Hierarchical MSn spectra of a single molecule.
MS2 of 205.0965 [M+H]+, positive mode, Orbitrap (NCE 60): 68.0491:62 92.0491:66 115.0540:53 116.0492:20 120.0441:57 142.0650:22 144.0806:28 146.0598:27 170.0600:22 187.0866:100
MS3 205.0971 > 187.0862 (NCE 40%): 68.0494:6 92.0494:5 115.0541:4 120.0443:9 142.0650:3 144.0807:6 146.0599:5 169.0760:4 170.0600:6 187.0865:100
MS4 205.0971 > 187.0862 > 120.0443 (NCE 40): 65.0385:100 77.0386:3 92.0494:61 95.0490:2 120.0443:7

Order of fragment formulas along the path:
C11H13N2O2+ -(H2O)-> C11H11N2O+
1. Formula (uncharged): C11H12N2O2
2. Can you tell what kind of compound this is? Organoheterocyclic compounds / Diazanaphthalenes
3. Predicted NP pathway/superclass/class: Alkaloids > Anthranilic acid alkaloids > Quinazoline alkaloids
4. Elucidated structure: OCCCc1nc(O)c2ccccc2n1
5. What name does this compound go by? Pegamine
